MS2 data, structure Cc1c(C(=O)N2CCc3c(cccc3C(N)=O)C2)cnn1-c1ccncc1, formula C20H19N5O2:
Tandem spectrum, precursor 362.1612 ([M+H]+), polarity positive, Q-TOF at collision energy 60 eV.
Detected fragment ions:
[79.0427]=32
[115.0548]=14
[117.0530]=13
[119.0611]=30
[121.0403]=29
[130.0655]=17
[131.0615]=58
[145.0406]=100
[158.0705]=24
[160.0843]=11
[186.0671]=61
[188.0822]=16
Collision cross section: 195.2
